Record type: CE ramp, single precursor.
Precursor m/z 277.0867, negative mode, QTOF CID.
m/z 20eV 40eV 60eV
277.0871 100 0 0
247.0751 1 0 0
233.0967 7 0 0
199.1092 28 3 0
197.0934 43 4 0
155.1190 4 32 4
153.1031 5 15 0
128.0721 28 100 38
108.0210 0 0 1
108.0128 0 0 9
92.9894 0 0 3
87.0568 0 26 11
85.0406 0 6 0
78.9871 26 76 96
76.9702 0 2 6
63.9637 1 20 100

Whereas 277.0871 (C10H17N2O5S-) is the most intense fragment under gentle conditions, 63.9637 (O2S-) prevails under harsh ones.
1. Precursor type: [M-H]-
2. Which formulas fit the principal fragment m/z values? 199.1092 C9H15N2O3-, 197.0934 C9H13N2O3-, 155.1190 C8H15N2O-, 153.1031 C8H13N2O-, 128.0721 C6H10NO2-, 87.0568 C3H7N2O-, 78.9871 CH3O2S-, 63.9637 O2S-
3. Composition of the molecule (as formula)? C10H18N2O5S
4. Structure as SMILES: S(C)(=O)(=O)N(C)CC(=O)N1CCC(C)(C(=O)O)C1
5. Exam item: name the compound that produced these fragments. 3-methyl-1-[2-(N-methylmethanesulfonamido)acetyl]pyrrolidine-3-carboxylic acid
